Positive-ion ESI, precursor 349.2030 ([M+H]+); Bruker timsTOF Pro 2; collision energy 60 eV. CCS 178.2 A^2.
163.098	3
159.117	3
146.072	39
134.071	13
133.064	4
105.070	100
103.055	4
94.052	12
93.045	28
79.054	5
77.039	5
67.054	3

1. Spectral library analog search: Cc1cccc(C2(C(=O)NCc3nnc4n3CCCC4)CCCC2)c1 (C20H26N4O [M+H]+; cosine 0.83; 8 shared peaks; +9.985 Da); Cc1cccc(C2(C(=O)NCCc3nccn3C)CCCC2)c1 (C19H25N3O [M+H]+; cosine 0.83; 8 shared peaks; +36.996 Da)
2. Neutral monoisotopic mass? 348.1950
3. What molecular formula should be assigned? C21H24N4O
4. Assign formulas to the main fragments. 146.072 C8H8N3+, 134.071 C7H8N3+, 105.070 C8H9+
5. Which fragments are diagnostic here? 77.039 = phenyl
6. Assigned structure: Cc1cccc(C2(C(=O)NCCc3nnc4ccccn34)CCCC2)c1
